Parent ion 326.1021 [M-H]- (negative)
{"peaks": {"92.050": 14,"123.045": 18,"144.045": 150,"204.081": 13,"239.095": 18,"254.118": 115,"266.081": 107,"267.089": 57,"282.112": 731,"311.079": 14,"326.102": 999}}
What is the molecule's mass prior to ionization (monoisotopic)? 327.1107
Formulas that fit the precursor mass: C13H26ClNO2S2 (+0.1 ppm), C12H26NO3PS2 (+0.6 ppm), C18H17NO5 (-4.0 ppm), C14H18F5NS (+4.2 ppm), C14H13N7O3 (+4.2 ppm); 30 CHNOPSFCl formulas within 5 ppm
Composition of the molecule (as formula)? C18H17NO5
Annotated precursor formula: C18H16NO5-
Annotate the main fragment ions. 282.112 C17H16NO3-, 254.118 C16H16NO2-, 144.045 C9H6NO-
Enter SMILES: COc1ccc(C=CC(=O)Nc2ccccc2C(=O)O)cc1OC
Any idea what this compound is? tranilast
Instrument: Orbitrap ID-X
Which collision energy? NCE 20%
